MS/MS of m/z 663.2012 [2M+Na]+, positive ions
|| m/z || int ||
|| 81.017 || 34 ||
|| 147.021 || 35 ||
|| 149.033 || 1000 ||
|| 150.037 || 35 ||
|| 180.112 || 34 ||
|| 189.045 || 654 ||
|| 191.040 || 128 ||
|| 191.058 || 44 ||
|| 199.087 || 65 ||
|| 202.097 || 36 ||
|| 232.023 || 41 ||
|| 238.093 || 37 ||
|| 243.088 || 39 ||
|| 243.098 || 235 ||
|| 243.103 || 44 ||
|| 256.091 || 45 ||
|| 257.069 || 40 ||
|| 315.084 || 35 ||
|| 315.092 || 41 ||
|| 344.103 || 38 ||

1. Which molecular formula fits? C13H16N6O2S
2. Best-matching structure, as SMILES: NC(=O)Cn1cc(C(=O)N2CCCCC2c2nccs2)nn1
3. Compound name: 2-{4-[2-(1,3-thiazol-2-yl)piperidine-1-carbonyl]-1H-1,2,3-triazol-1-yl}acetamide
4. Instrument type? Bruker timsTOF Pro 2
5. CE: 60 eV
6. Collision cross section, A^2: 248.2
